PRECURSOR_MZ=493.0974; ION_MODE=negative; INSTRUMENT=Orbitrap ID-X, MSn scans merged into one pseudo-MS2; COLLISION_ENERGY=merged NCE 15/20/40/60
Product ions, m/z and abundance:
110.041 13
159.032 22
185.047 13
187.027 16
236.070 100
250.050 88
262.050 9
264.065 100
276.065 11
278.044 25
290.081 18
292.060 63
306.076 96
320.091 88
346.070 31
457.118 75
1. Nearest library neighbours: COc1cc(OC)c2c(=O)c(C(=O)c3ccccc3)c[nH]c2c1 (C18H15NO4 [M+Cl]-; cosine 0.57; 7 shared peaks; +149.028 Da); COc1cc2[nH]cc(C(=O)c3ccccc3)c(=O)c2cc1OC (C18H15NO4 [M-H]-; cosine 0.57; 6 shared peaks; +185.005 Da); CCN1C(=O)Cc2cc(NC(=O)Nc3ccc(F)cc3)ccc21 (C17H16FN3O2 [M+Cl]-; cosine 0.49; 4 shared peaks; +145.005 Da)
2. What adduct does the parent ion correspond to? [M+Cl]-
3. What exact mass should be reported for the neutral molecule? 458.1278
4. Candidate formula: C26H19FN2O5
5. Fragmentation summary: 457.118 C26H18FN2O5-, 320.091 C19H14NO4-, 306.076 C18H12NO4-
6. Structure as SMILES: O=C(Cn1cc(C(=O)c2ccccc2)c(=O)c2cc3c(cc21)OCCO3)Nc1ccc(F)cc1
